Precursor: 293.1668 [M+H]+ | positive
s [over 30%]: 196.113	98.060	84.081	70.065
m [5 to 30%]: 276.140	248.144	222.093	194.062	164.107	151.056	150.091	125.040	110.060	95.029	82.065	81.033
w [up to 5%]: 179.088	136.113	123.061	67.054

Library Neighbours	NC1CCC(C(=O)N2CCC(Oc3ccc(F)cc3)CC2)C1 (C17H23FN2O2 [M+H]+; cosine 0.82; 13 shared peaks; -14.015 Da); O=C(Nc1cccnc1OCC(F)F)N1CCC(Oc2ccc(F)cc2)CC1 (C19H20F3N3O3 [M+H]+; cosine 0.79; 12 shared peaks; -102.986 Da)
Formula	C16H21FN2O2
Fragments	222.093 C12H13FNO2+; 196.113 C11H15FNO+; 194.062 C10H9FNO2+; 125.040 C7H6FO+; 110.060 C6H8NO+; 98.060 C5H8NO+; 84.081 C5H10N+; 70.065 C4H8N+
Smiles	c1cc(F)cc(OC2CCN(C(=O)C3CC(N)C3)CC2)c1
Instrument	Bruker timsTOF Pro 2
Collision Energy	40 eV
Ccs	176.4
